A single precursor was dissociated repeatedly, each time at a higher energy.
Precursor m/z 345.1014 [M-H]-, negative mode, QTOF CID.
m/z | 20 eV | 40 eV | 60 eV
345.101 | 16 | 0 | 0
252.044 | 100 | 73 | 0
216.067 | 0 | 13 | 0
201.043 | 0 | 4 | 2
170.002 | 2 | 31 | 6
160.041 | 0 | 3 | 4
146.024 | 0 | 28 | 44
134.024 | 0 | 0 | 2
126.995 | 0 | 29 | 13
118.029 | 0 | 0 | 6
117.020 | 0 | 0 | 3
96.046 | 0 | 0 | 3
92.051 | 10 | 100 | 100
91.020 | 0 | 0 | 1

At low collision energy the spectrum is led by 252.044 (C12H11ClNO3-); at high energy, 92.051 (C6H6N-) takes over.
Q: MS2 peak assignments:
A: 252.044 C12H11ClNO3-; 216.067 C12H10NO3-; 170.002 C7H5ClNO2-; 146.024 C8H4NO2-; 126.995 C6H4ClO-; 92.051 C6H6N-
Q: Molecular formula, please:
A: C18H19ClN2O3
Q: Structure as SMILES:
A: O=C(c1cc(O)ccc1Cl)N1CCC(O)(Cc2ccncc2)CC1
